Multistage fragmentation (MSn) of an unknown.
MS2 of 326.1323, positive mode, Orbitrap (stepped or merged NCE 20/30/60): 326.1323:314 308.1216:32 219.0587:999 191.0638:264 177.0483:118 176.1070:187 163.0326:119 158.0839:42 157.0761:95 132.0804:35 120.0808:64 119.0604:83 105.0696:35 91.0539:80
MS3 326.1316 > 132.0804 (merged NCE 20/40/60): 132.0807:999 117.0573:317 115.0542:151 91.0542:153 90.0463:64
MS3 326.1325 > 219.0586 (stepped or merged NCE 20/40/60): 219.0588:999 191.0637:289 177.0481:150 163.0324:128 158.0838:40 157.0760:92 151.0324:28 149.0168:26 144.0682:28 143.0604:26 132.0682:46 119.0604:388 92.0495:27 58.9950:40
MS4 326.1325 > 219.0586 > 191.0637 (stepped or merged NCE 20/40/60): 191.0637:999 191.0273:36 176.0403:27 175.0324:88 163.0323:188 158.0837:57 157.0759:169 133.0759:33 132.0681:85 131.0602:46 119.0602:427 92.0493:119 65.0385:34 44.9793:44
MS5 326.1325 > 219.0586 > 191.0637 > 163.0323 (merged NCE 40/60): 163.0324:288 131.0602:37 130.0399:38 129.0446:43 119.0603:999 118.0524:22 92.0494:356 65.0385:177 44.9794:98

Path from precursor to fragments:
C18H20N3OS+ -(C9H10N2OS)-> C9H10N+
C18H20N3OS+ -(C7H9N)-> C11H11N2OS+ -(CO)-> C10H11N2S+ -(C2H4)-> C8H7N2S+
What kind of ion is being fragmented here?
[M+H]+
MolecularFormula:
C18H19N3OS
Annotation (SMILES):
CCn1c(SCC(=O)Nc2ccc(C)cc2)nc2ccccc21
